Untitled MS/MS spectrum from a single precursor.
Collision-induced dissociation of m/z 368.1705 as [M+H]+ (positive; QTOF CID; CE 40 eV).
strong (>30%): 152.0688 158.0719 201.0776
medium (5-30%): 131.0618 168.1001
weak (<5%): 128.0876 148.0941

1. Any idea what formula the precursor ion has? C17H21F3N5O+
2. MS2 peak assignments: 201.0776 C10H9N4O+; 168.1001 C7H13F3N+; 152.0688 C6H9F3N+; 128.0876 C7H11FN+
3. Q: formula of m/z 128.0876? C7H11FN+
4. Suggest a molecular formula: C17H20F3N5O
5. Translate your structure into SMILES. CC1(C)C(C(F)(F)F)CCN1C(=O)NCc1ncnn1-c1ccccc1
6. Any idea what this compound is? 2,2-dimethyl-N-[(1-phenyl-1H-1,2,4-triazol-5-yl)methyl]-3-(trifluoromethyl)pyrrolidine-1-carboxamide
